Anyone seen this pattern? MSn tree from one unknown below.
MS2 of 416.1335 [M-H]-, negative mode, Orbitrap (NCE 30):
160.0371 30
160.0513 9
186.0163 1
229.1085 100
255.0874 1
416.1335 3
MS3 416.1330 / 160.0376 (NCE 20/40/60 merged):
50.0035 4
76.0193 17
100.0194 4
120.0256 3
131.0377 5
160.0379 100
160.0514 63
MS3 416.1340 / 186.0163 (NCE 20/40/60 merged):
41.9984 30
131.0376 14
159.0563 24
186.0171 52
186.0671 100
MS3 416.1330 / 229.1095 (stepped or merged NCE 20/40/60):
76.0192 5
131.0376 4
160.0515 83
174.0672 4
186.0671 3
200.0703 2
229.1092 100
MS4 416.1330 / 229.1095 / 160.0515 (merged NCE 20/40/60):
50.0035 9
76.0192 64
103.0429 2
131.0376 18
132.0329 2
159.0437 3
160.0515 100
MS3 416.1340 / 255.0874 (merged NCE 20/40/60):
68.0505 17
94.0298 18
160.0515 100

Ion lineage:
C20H17F3N5O2-, minus C13H12N4O2 gives C7H5F3N-
C20H17F3N5O2-, minus C8H4F3NO gives C12H13N4O-, minus C4H7N gives C8H6N3O-
formula	C20H18F3N5O2
smiles	O=C(Nc1ccc(C(F)(F)F)cc1)N1CCN(c2ccc(-c3ccco3)nn2)CC1
